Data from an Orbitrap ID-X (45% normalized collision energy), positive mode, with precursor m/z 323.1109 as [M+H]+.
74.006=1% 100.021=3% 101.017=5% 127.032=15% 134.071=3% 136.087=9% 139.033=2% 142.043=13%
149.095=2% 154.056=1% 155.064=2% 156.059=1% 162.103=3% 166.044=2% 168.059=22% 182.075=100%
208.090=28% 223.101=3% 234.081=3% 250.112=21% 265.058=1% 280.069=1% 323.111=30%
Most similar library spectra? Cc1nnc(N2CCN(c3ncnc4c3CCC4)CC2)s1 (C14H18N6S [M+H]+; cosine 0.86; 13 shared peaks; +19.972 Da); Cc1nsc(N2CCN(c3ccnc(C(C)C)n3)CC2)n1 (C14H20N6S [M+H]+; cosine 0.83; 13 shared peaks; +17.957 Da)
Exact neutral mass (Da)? 322.1034
Formula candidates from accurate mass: C13H18N6S2 (+0.6 ppm), C9H21ClF2N4O2S (-1.7 ppm), C11H22Cl2F2N2O2 (+3.1 ppm); 31 CHNOPSFCl formulas within 5 ppm
Formula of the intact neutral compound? C13H18N6S2
Ring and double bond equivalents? 8
What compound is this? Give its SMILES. CSc1nc(C)cc(N2CCN(c3nc(C)ns3)CC2)n1
